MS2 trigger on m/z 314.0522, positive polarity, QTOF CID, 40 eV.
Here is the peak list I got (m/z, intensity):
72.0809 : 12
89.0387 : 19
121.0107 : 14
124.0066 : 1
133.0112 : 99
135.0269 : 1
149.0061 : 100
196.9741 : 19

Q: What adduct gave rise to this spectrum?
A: [M+H]+
Q: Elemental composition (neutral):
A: C13H15NO4S2
Q: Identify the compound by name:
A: 2-(N-ethyl-1-benzothiophene-3-sulfonamido)propanoic acid
Q: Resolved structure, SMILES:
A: CCN(C(C)C(=O)O)S(=O)(=O)c1csc2ccccc12
